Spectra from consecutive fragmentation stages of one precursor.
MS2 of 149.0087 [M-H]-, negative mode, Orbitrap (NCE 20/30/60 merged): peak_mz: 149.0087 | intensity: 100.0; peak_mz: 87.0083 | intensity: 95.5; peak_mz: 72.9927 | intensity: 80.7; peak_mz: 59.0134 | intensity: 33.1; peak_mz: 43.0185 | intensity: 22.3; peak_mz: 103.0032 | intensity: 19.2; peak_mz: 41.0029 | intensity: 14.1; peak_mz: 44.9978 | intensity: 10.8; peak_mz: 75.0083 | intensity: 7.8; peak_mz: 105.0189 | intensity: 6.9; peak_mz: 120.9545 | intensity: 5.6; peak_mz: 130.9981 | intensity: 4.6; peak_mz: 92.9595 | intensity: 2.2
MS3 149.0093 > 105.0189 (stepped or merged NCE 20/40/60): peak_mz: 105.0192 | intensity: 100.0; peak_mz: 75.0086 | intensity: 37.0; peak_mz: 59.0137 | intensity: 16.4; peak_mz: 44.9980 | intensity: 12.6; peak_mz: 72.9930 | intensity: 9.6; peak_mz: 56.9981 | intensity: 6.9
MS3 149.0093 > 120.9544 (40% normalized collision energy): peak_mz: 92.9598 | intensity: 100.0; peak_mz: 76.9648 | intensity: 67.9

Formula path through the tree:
C4H5O6- -(CO2)-> C3H5O4-
Q: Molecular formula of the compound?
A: C4H6O6
Q: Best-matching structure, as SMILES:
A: O=C(O)C(O)C(O)C(=O)O
Q: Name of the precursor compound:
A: Tartaric acid
Q: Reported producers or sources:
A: Punica granatum, Vitis vinifera, Tamarindus indica and others
